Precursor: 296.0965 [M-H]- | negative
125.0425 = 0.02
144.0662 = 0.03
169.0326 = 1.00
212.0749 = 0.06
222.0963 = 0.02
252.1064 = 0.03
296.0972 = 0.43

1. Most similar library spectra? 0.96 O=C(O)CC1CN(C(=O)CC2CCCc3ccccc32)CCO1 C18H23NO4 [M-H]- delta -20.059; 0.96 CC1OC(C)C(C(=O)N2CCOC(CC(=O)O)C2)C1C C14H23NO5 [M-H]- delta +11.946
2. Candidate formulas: C12H13F2N5O2 (+0.2 ppm), C14H19NO4S (+1.0 ppm), C14H17ClFN3O (-2.2 ppm); 32 CHNOPSFCl formulas within 10 ppm
3. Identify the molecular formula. C14H19NO4S
4. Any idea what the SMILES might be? CC(Cc1cccs1)C(=O)N1CCOC(CC(=O)O)C1
5. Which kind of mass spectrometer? Bruker timsTOF Pro 2
6. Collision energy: 20 eV
7. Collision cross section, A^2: 170.3
